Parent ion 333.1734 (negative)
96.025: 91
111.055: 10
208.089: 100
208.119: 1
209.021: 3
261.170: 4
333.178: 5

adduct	[M-H]-
formula	C17H23FN4O2
smiles	O=C(NC1CCCCC1)N1CCN(C(=O)c2ccncc2F)CC1
instrument	Bruker timsTOF Pro 2
collision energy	20/40/60 eV combined
ccs	186.3
